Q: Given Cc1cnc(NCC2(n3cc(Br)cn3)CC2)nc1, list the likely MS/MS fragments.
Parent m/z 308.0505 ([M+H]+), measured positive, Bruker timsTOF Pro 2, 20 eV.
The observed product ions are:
(93.0577 3);(110.0722 11) (C5H8N3+);(120.0687 11) (C7H8N2+);(146.9558 8) (C3H4BrN2+);(158.9557 4) (C4H4BrN2+);(162.1033 24) (C9H12N3+);(198.9870 81) (C7H8BrN2+);(201.1140 6);(214.1096 3) (C11H12N5+);(228.1252 7) (C12H14N5+);(229.1327 22) (C12H15N5+);(308.0511 100) (C12H15BrN5+)
